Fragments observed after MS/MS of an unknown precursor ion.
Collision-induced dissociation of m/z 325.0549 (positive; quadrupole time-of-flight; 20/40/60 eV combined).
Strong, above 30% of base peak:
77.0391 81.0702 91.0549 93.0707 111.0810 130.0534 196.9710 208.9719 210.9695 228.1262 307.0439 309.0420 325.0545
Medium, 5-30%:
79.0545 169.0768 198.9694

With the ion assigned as [M+H]+, the free molecule has mass 325.0549 - 1.0073 = 324.0476.
Elemental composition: C14H17BrN2O2, +0.9 ppm, RDBE 7.
Consistent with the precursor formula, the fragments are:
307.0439 C14H16BrN2O+, loss of water (H2O)
228.1262 C14H16N2O+, loss of BrH2O
208.9719 C8H6BrN2+, loss of C6H12O2
111.0810 C7H11O+, loss of C7H7BrN2O
93.0707 C7H9+, loss of C7H9BrN2O2
81.0702 C6H9+, loss of C8H9BrN2O2
77.0391 C6H5+, loss of C8H13BrN2O2; phenyl
The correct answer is 5-bromo-2-({[3-(2-hydroxyethyl)oxolan-3-yl]methyl}amino)benzonitrile, C14H17BrN2O2, SMILES N#Cc1cc(Br)ccc1NCC1(CCO)CCOC1.
Note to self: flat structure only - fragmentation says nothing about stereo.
